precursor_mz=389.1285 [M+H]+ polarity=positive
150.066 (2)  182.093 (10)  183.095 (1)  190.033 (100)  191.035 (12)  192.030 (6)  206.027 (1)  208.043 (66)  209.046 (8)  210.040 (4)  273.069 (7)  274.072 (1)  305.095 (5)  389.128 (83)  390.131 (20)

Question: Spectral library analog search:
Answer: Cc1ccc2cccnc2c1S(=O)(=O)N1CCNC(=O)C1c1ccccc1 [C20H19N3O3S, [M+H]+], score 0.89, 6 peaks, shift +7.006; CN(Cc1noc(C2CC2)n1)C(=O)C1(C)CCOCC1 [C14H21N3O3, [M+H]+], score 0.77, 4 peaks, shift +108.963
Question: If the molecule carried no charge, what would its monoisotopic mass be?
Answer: 388.1205
Question: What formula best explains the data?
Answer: C18H20N4O4S
Question: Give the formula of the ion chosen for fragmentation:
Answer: C18H21N4O4S+
Question: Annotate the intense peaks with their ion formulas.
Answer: 305.095 C15H17N2O3S+, 273.069 C14H13N2O2S+, 208.043 C10H10NO2S+, 190.033 C10H8NOS+, 182.093 C8H12N3O2+
Question: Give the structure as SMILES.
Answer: COC1CC(c2nc(C)no2)N(S(=O)(=O)c2cccc3cc(C)cnc23)C1
Question: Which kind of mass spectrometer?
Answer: Bruker timsTOF Pro 2
Question: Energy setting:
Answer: 20 eV
Question: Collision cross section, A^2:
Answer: 180.9
